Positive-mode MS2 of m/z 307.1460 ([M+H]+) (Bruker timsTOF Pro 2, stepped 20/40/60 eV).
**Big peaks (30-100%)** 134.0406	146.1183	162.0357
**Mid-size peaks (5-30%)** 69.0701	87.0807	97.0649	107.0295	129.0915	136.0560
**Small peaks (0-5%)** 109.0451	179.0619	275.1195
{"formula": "C16H19FN2O3", "smiles": "CCC(C)(CC(=O)OC)NC(=O)c1c[nH]c2cc(F)ccc12"}
